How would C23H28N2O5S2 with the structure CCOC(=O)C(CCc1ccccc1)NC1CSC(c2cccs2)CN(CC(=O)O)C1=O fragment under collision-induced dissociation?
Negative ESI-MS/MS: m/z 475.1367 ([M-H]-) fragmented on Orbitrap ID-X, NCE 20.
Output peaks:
MZ: 140.983; 243.113; 287.103; 323.121; 351.116; 441.147
rel. int.: 29; 64; 100; 5; 4; 3
ion: C6H5S2-; C14H15N2O2-; C15H15N2O4-; C19H19N2OS-; C20H19N2O2S-; C23H25N2O5S-
